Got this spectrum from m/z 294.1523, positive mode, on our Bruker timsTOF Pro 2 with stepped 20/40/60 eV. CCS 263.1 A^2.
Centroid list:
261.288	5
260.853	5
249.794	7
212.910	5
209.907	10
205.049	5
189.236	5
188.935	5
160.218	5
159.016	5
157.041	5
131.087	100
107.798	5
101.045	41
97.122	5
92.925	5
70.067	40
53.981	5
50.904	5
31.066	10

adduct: [M+H]+
formula: C16H23NO2S
name: N-[2-hydroxy-2-methyl-3-(methylsulfanyl)propyl]-1-phenylcyclobutane-1-carboxamide
smiles: CSCC(C)(O)CNC(=O)C1(c2ccccc2)CCC1
